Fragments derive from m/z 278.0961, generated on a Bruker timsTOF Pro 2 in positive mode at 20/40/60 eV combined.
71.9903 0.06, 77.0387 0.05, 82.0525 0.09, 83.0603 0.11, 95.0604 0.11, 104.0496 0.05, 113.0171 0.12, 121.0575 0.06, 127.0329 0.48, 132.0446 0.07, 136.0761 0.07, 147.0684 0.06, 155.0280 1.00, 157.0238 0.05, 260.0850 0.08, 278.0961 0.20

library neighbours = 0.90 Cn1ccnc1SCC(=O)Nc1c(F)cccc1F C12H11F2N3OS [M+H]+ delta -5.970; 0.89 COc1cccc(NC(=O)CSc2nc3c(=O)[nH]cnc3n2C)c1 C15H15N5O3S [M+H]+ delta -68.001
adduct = [M+H]+
formula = C13H15N3O2S
smiles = COc1ccc(NC(=O)CSc2nccn2C)cc1
